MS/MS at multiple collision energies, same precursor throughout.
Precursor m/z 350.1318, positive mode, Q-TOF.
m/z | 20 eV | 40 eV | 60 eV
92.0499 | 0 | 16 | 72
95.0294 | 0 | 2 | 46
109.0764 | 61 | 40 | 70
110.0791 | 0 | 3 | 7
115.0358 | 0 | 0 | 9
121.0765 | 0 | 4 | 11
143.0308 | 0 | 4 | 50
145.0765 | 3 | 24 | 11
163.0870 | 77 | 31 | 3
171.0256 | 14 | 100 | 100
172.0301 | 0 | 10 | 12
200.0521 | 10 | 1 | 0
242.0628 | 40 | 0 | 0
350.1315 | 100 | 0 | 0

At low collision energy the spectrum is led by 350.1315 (C17H18F2N3O3+); at high energy, 171.0256 (C8H5F2O2+) takes over.
How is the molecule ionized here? [M+H]+. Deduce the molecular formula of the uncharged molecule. C17H17F2N3O3. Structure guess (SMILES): Cc1cccc(NC(=O)CCNC(=O)c2cccc(OC(F)F)c2)n1.
